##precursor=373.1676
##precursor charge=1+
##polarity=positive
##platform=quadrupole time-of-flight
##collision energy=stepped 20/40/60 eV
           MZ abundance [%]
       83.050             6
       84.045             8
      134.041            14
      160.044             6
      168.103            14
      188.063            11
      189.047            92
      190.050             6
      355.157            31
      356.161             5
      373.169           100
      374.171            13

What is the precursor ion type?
[M+H]+
Neutral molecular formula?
C19H21FN4O3
Output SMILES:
O=C(NC1CCN(C2CCOCC2)C1=O)c1ccn(-c2ccccc2F)n1
State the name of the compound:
1-(2-fluorophenyl)-N-[1-(oxan-4-yl)-2-oxopyrrolidin-3-yl]-1H-pyrazole-3-carboxamide
